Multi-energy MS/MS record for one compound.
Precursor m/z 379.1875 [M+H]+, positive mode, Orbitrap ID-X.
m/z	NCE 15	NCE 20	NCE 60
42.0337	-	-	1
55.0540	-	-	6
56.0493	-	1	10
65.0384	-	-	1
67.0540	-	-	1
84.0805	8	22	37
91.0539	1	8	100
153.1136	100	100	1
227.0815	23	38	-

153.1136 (C7H13N4+) dominates at low energy and 91.0539 (C7H7+) at high energy.
{"formula": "C20H22N6O2", "smiles": "O=C(Nc1cccn(Cc2ccccc2)c1=O)N1CCC(n2ccnn2)CC1"}
